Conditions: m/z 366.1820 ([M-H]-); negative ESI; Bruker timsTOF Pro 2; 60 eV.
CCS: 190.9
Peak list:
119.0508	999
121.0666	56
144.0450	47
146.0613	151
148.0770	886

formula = C21H25N3O3
fragments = 148.0770 C9H10NO-, 146.0613 C9H8NO-, 119.0508 C8H7O-
smiles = c1c(O)ccc2c1CN(C(=O)NC(CC(=O)N(C)C)c1ccccc1)CC2
